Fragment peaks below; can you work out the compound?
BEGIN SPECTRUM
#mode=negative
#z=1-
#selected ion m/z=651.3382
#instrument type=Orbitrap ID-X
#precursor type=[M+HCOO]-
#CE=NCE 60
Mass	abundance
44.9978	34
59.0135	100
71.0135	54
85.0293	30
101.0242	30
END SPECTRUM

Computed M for [M+HCOO]-: 651.3382 - 44.9982 = 606.3400
Mass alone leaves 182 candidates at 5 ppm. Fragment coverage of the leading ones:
C23H48F2N6O10 0.0 ppm, 100%
C29H54F4O4S2 +0.1 ppm, 100%
C33H50O10 -0.7 ppm, 100%
C39H52Cl2O +0.8 ppm, 100%
Tie-break: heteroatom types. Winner C33H50O10 (-0.7 ppm, RDBE 9); runner-up C39H52Cl2O needs more element kinds.
Identify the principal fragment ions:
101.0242 C4H5O3-, loss of C30H46O9
85.0293 C4H5O2-, loss of C30H46O10
71.0135 C3H3O2-, loss of C31H48O10
59.0135 C2H3O2-, loss of C32H48O10; acetate or sugar cross-ring ion
44.9978 CHO2-, loss of C33H50O10
Interpreted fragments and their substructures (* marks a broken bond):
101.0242 *C(O)C(O)C(*)CO
Class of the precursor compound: Steroids and steroid derivatives / Steroidal glycosides
Assigned: (1beta,3beta,9xi,11alpha,14xi)-1,3,11-Trihydroxyfurosta-5,20(22),25-trien-27-yl beta-D-glucopyranoside / C33H50O10 / C=C(CCC1=C(C)C2C(CC3C4CC=C5CC(O)CC(O)C5(C)C4C(O)CC32C)O1)COC1OC(CO)C(O)C(O)C1O
